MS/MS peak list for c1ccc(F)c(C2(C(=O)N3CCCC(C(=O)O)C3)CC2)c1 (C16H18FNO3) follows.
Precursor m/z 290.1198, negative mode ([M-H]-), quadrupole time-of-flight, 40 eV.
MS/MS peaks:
115.054 12
116.052 18
130.065 9
158.061 100
CCS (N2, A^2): 177.2
